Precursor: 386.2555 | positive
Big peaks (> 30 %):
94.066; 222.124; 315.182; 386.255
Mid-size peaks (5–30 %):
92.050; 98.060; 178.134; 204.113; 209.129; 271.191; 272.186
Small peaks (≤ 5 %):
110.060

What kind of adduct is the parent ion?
[M+H]+
Candidate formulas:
C21H31N5O2 (+1.2 ppm), C18H35ClF3N3 (+2.8 ppm), C18H35N5O2S (-7.6 ppm), C16H29F2N9 (-8.2 ppm); 30 CHNOPSFCl formulas within 10 ppm
MolecularFormula:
C21H31N5O2
Major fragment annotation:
315.182 C17H23N4O2+; 222.124 C11H16N3O2+; 94.066 C6H8N+
What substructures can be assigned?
amide, tertiary amine, urea, pyridine, piperidine, piperazine, pyrrolidine
Identify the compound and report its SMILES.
O=C(C1CCN(C(=O)N2CCCC2)CC1)N1CCN(Cc2cccnc2)CC1
Structure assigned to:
1-[(pyridin-3-yl)methyl]-4-[1-(pyrrolidine-1-carbonyl)piperidine-4-carbonyl]piperazine
Which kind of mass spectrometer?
Bruker timsTOF Pro 2
CE:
20/40/60 eV combined
CCS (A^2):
188.0
